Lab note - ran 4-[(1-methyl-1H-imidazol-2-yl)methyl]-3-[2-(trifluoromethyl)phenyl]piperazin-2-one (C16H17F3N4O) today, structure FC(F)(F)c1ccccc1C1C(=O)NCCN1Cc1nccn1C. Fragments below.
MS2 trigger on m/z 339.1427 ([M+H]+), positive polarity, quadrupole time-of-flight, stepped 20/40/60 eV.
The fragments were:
1) 95.061 (999)
2) 97.077 (21) = C5H9N2+
3) 229.095 (50) = C11H12F3N2+
4) 257.090 (31) = C12H12F3N2O+
5) 311.148 (52) = C15H18F3N4+
6) 339.144 (161) = C16H18F3N4O+
